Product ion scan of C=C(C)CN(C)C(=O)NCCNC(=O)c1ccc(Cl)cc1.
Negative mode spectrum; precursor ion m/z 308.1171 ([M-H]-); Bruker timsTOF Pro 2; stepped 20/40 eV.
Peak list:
- tall (over 30%): 223.028 [C10H8ClN2O2-]
- medium (5 to 30%): 154.006 [C7H5ClNO-] / 308.118 [C15H19ClN3O2-] / 224.027
- short (up to 5%): 224.036 [C10H9ClN2O2-] / 111.054
